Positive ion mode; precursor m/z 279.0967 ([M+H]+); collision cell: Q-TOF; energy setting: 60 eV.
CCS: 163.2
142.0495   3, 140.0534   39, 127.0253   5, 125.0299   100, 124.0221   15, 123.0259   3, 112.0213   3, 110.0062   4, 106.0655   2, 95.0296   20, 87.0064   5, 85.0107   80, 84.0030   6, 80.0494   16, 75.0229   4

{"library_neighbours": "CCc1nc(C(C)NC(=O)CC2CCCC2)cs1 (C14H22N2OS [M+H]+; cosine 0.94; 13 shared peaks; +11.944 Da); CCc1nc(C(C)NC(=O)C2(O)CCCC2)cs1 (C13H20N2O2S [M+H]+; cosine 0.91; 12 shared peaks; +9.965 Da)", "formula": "C14H15FN2OS", "smiles": "O=C(NC(C)c1csc(CC)n1)c1cccc(F)c1"}
